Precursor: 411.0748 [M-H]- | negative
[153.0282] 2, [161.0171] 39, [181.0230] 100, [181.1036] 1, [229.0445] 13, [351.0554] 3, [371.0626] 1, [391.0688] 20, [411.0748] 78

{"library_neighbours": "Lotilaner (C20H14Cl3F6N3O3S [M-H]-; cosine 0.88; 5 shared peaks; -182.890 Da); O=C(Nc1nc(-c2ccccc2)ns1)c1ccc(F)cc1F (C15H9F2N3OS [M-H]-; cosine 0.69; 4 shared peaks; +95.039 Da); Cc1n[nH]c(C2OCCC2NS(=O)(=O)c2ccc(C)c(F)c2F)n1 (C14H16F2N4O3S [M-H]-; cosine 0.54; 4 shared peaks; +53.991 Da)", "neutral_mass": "412.0817", "formula": "C17H15F3N4O3S", "groups": "amide; furan; thiophene; pyrimidine; trifluoromethyl", "smiles": "Cc1nc(-c2ccco2)nc2sc(C(=O)NCC(=O)NCC(F)(F)F)c(C)c12", "instrument": "Bruker timsTOF Pro 2", "collision_energy": "20 eV", "ccs": "197.0"}
